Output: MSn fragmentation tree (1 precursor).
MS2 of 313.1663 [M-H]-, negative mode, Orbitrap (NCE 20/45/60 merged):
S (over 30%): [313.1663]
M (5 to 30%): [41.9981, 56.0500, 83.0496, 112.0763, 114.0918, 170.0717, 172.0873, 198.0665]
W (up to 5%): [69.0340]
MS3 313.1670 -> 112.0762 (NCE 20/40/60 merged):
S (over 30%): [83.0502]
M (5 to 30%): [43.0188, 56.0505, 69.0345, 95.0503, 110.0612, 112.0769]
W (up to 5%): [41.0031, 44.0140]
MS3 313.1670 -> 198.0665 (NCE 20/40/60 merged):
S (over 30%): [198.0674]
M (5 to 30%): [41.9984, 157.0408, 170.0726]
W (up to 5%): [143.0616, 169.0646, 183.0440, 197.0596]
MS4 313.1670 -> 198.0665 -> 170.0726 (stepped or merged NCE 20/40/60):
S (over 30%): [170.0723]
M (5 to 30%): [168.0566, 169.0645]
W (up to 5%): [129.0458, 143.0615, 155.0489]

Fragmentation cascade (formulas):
C17H21N4O2- -(C11H11N3O)-> C6H10NO-
C17H21N4O2- -(C6H13NO)-> C11H8N3O- -(CO)-> C10H8N3-
Give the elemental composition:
C17H22N4O2
Structure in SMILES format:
Cn1ccnc1-c1cccc(NC(=O)N2CCCC(CO)C2)c1
